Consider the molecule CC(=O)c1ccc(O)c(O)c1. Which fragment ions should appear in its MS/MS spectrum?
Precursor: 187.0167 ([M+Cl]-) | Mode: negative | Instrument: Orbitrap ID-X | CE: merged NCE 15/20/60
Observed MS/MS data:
# INTENSE [>30%]
151.040
# MODERATE [5-30%]
109.029 108.021
# FAINT [<5%]
124.016 111.008
